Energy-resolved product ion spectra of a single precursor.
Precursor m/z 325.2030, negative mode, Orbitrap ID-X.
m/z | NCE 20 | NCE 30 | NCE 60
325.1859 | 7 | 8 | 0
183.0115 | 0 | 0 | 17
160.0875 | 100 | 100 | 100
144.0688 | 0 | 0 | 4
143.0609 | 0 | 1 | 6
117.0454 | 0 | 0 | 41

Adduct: [M-H]-
Fragments: 160.0875 C9H10N3-, 117.0454 C7H5N2-
Formula: C19H26N4O
Smiles: CC(NC(=O)NC1CCC2CCCC2C1)c1nc2ccccc2[nH]1
